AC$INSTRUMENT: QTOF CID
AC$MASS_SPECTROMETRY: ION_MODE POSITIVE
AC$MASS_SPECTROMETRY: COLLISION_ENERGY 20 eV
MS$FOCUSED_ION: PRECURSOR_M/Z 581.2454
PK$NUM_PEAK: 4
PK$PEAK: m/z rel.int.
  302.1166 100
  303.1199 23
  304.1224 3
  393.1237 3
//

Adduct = [2M+Na]+
Neutral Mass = 279.1271
Formula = C15H18FNO3
Fragments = 302.1166 C15H18FNNaO3+
